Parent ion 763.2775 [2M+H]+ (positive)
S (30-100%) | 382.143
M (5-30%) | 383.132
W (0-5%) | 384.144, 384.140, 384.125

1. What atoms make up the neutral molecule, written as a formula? C17H23N3O5S
2. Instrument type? Bruker timsTOF Pro 2
3. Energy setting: 20 eV
4. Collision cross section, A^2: 276.1
